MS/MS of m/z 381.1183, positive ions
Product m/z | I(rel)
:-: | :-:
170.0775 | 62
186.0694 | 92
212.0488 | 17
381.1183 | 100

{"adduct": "[M+H]+", "candidate_formulas": "C22H21ClN2S (-1.0 ppm), C13H23F3O7S (-1.7 ppm), C14H24F4O3S2 (+1.9 ppm), C17H18F2N4O2S (-2.2 ppm), C19H21FO5S (+4.3 ppm); 77 CHNOPSFCl formulas within 5 ppm", "formula": "C17H18F2N4O2S", "smiles": "O=C(Nc1nnc(C2CCOCC2)s1)NC1CC1c1c(F)cccc1F", "instrument": "Orbitrap ID-X", "collision_energy": "15% (normalized)"}
